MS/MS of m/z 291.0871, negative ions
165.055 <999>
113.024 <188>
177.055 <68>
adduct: [M-H]-
candidate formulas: C15H16O6 (-1.1 ppm), C6H15F3N6O2S (+5.0 ppm), C12H17FO7 (-5.0 ppm); 24 CHNOPSFCl formulas within 5 ppm
formula: C15H16O6
fragments: 177.055 C10H9O3-; 165.055 C9H9O3-; 113.024 C5H5O3-
class: Carbonyl compounds
np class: Polyketides / Phloroglucinols / Dimeric phloroglucinols
name: Peniphenone D
smiles: CC(=O)c1cc(C)c(O)c(CC2=C(O)C(C)OC2=O)c1O
instrument: Orbitrap ID-X
collision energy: NCE 30
